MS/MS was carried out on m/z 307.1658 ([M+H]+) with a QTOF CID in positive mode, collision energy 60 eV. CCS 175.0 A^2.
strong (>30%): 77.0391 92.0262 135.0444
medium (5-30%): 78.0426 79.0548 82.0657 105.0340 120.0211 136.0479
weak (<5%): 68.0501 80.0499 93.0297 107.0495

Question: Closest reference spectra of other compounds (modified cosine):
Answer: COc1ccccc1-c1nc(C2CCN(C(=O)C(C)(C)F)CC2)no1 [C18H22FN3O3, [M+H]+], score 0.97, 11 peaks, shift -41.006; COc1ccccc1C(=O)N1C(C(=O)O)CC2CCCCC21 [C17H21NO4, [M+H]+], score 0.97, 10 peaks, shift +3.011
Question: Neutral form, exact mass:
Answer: 306.1580
Question: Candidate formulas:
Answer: C16H22N2O4 (+1.8 ppm), C9H19F5N6 (-2.0 ppm), C7H21F3N8S (+7.6 ppm), C15H25F2O2P (+8.2 ppm); 25 CHNOPSFCl formulas within 10 ppm
Question: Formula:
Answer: C16H22N2O4
Question: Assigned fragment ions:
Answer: 135.0444 C8H7O2+; 120.0211 C7H4O2+; 105.0340 C7H5O+; 92.0262 C6H4O+; 82.0657 C5H8N+; 79.0548 C6H7+; 77.0391 C6H5+
Question: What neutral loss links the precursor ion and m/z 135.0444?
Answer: C8H16N2O2
Question: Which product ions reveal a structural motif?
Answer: 135.0444 = methylenedioxybenzyl or methoxybenzoyl; 105.0340 = benzoyl; 77.0391 = phenyl
Question: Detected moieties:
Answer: carboxylic acid; amide; methoxy; tertiary amine; benzene ring
Question: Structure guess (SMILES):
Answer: CCN(CC(=O)O)C1CC(NC(=O)c2ccccc2OC)C1
